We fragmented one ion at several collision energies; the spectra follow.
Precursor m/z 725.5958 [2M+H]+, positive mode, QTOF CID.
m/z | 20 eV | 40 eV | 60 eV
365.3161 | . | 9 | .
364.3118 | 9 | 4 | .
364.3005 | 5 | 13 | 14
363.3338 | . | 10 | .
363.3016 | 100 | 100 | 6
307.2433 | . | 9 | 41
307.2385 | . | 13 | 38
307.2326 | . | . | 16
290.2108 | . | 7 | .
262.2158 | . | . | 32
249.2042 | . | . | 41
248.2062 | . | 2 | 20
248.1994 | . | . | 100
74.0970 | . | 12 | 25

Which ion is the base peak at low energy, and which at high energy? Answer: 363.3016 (C22H39N2O2+) and 248.1994 (C16H26NO+), respectively.
Fragments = 363.3016 C22H39N2O2+; 307.2385 C18H31N2O2+; 262.2158 C17H28NO+; 248.1994 C16H26NO+; 74.0970 C4H12N+
Formula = C22H38N2O2
Smiles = CC(C)(C)NC(=O)CC12CC3CC(C1)CC(CC(=O)NC(C)(C)C)(C3)C2
